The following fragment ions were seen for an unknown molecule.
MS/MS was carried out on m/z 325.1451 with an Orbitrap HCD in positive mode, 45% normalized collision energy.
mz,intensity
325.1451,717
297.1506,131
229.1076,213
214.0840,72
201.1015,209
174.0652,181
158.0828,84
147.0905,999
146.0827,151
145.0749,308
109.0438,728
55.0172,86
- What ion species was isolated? [M+H]+
- Mass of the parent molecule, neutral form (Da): 324.1386
- Annotated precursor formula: C18H18FN4O+
- Molecular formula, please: C18H17FN4O
- Degrees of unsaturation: 12
- Proposed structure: c1cc(Cc2n[nH]c(Nc3cccc(C)c3C)nc2=O)ccc1F
